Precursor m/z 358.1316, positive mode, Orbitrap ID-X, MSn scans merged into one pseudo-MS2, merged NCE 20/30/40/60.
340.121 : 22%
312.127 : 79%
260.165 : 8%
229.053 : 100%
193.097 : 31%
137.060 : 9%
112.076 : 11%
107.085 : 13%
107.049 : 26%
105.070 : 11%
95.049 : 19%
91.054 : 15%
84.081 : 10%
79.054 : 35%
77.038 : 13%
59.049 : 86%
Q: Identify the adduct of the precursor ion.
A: [M+H]+
Q: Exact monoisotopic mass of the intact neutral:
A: 357.1246
Q: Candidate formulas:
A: C16H23NO6S (-0.8 ppm), C14H20ClF4N3O (+3.4 ppm), C11H18F3N5O5 (-4.7 ppm); 34 CHNOPSFCl formulas within 5 ppm
Q: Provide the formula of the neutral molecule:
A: C16H23NO6S
Q: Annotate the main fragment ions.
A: 312.127 C15H22NO4S+, 229.053 C10H13O4S+, 107.049 C7H7O+, 79.054 C6H7+, 59.049 C3H7O+
Q: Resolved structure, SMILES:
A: COCCOc1ccc(S(=O)(=O)N2CCCC(C(=O)O)C2)cc1C
